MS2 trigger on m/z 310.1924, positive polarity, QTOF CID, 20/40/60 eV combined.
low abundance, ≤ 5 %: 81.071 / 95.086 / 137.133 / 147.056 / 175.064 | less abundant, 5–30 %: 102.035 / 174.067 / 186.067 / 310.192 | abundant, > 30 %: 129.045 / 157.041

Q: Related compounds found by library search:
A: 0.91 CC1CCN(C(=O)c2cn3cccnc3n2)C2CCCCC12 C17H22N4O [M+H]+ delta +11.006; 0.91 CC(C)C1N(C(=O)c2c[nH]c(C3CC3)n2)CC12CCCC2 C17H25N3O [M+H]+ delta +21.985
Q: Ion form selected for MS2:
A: [M+H]+
Q: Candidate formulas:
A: C19H23N3O (+3.3 ppm), C13H25F2N3O3 (-4.1 ppm), C11H27N5O3S (+5.4 ppm), C14H23F4N3 (+7.5 ppm), C16H27N3OS (-7.6 ppm); 14 CHNOPSFCl formulas within 10 ppm
Q: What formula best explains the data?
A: C19H23N3O
Q: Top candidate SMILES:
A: CC(C)C1N(C(=O)c2cccc3nccnc23)CC12CCCC2
